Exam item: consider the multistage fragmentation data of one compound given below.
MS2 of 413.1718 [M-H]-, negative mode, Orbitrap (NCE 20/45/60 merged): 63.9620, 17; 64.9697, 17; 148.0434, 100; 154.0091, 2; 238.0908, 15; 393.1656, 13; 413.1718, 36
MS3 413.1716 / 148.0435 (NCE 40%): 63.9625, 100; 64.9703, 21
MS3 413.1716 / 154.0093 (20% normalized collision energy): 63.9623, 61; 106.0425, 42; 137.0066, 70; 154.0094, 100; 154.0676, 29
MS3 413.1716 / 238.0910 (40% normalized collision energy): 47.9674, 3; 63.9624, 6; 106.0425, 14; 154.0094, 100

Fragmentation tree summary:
C20H27F2N2O3S-, minus C15H17F2NO gives C5H10NO2S-
C20H27F2N2O3S-, minus C8H11F2NO gives C12H16NO2S-
formula	C20H28F2N2O3S
smiles	Cc1ccc(S(=O)(=O)N2CCCCC2)cc1C(=O)NCC1CCC(F)(F)CC1
